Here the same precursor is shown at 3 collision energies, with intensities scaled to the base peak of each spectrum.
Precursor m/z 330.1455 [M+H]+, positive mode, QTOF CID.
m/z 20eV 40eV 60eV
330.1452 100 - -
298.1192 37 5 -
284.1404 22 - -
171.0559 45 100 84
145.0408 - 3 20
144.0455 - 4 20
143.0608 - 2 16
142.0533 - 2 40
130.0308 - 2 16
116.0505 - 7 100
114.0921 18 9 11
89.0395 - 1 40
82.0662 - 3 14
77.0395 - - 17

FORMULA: C17H19N3O4
SMILES: COCC1(C(=O)O)CCCN1C(=O)c1ccnn1-c1ccccc1
